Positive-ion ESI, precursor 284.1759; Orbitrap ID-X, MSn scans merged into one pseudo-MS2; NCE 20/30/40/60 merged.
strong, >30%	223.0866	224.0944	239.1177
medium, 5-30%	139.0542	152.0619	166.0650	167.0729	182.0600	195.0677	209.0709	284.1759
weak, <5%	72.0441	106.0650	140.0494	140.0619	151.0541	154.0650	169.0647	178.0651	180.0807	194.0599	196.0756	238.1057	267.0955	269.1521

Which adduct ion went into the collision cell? [M+H]+. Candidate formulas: C9H23ClFN7 (-0.4 ppm), C17H21N3O (+0.6 ppm), C7H19F2N9O (+2.0 ppm), C14H22FN3O2 (-3.5 ppm); 5 CHNOPSFCl formulas within 5 ppm. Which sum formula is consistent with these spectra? C17H21N3O. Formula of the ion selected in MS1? C17H22N3O+. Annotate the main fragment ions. 239.1177 C15H15N2O+; 224.0944 C14H12N2O+; 223.0866 C14H11N2O+; 195.0677 C13H9NO+; 166.0650 C12H8N+. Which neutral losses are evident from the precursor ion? C2H7N (dimethylamine or ethylamine) to 239.1177. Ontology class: Biphenyls and derivatives. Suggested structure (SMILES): C(=O)(Nc1cccc(-c2ccc(N(C)C)cc2)c1)N(C)C. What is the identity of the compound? Atglistatin.
